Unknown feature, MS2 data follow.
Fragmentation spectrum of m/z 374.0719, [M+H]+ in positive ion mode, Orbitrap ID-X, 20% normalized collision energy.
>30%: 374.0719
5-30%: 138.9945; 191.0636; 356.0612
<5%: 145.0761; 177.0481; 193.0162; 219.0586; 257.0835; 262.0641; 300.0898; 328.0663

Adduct [M+H]+ -> M = 374.0719 - 1.0073 = 373.0646 Da
Taking C18H16ClN3O2S from the 73 candidates at 5 ppm (-1.5 ppm error, RDBE 12).
Identify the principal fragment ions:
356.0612 C18H15ClN3OS+, loss of water (H2O)
219.0586 C11H11N2OS+, loss of C7H6ClNO
191.0636 C10H11N2S+, loss of C8H6ClNO2
177.0481 C9H9N2S+, loss of C9H8ClNO2
138.9945 C7H4ClO+, loss of C11H13N3OS
Give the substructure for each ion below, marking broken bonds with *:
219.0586 *N=C1SCC(=O)N1c1cc(C)ccc1C
138.9945 *C(=O)c1ccccc1Cl
Everything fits Cc1ccc(C)c(N2C(=O)CSC2=NNC(=O)c2ccccc2Cl)c1, a C18H16ClN3O2S molecule.
Because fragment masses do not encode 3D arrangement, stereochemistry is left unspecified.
